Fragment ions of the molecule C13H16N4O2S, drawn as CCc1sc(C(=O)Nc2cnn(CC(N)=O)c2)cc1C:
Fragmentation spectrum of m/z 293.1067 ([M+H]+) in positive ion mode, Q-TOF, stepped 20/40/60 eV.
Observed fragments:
MAJOR: [153.038]
MODERATE: [91.054, 97.012, 109.013, 110.019, 138.010, 248.086, 293.105]
MINOR: [81.988, 82.040, 84.003, 99.029, 111.026, 125.043, 137.044, 138.013, 149.029, 183.115, 220.071, 235.101]
CCS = 250.9
